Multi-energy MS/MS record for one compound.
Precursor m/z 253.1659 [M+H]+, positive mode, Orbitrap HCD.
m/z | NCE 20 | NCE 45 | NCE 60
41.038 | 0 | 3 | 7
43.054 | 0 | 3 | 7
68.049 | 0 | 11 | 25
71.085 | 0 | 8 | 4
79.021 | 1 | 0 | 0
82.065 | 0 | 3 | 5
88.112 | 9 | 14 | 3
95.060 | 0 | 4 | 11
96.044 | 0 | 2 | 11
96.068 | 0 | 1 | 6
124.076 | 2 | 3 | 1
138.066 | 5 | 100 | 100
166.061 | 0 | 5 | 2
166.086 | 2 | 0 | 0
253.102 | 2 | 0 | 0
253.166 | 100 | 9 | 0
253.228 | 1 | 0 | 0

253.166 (C12H21N4O2+) rules the low-energy spectrum, and 138.066 (C6H8N3O+) rules the high-energy one.
FRAGMENTS: 138.066 C6H8N3O+, 96.044 C5H6NO+, 88.112 C5H14N+, 68.049 C4H6N+
FORMULA: C12H20N4O2
SMILES: C1Cn2c(n[nH]c2=O)CC1C(=O)NCCC(C)C
